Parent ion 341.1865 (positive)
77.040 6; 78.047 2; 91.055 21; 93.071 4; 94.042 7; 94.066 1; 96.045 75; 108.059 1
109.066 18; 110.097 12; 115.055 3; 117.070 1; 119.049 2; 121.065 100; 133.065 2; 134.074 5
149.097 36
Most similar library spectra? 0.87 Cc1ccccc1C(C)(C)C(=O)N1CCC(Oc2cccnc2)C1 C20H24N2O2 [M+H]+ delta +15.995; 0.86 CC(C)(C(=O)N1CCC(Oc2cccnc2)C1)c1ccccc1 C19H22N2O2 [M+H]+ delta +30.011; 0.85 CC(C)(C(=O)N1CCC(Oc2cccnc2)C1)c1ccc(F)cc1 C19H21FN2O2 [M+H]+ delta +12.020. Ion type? [M+H]+. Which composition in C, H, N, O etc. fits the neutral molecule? C20H24N2O3. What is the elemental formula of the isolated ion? C20H25N2O3+. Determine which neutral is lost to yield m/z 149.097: C10H12N2O2. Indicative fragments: 77.040 = phenyl. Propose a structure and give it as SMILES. COc1ccc(C(C)(C)C(=O)N2CCC(Oc3cccnc3)C2)cc1. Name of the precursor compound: 2-(4-methoxyphenyl)-2-methyl-1-[3-(pyridin-3-yloxy)pyrrolidin-1-yl]propan-1-one. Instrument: Bruker timsTOF Pro 2. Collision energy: 60 eV. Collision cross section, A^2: 178.3.
